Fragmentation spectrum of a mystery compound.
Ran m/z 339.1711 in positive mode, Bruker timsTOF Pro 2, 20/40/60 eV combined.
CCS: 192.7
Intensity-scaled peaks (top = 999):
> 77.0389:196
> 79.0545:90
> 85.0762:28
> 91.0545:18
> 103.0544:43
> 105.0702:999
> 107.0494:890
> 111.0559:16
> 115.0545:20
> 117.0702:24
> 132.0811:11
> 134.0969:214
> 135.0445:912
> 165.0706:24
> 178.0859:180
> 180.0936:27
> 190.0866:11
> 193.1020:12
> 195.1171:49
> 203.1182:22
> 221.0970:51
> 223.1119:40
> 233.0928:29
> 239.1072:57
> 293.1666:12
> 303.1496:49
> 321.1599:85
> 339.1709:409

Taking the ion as [M+H]+, the neutral mass is 339.1711 - 1.0073 = 338.1638 Da.
Within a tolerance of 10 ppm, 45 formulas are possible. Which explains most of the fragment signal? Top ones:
C20H22N2O3 +2.3 ppm, 99%
C15H23ClN6O +4.8 ppm, 95%
C14H23N6O2P +5.4 ppm, 98%
C13H19FN8O2 +6.9 ppm, 97%
The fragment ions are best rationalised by C20H22N2O3 (delta +2.3 ppm, RDBE 11).
Explained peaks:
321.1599 C20H21N2O2+, loss of water (H2O)
303.1496 C20H19N2O+, loss of two waters (H4O2)
178.0859 C10H12NO2+, loss of C10H11NO
135.0445 C8H7O2+, loss of C12H16N2O
134.0969 C9H12N+, loss of C11H11NO3
107.0494 C7H7O+, loss of C13H16N2O2
105.0702 C8H9+, loss of C12H14N2O3
79.0545 C6H7+, loss of C14H16N2O3
77.0389 C6H5+, loss of C14H18N2O3; phenyl
Possible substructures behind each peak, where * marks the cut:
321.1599 *C(=O)c1ccc(CNC2CCN(Cc3ccc(C)cc3)C2=O)cc1
178.0859 *CC(*)NCc1ccc(C(=O)O)cc1
135.0445 *Cc1ccc(C(=O)O)cc1
134.0969 *CN(*)Cc1ccc(C)cc1
It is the C20H22N2O3 compound drawn as Cc1ccc(CN2CCC(NCc3ccc(C(=O)O)cc3)C2=O)cc1.
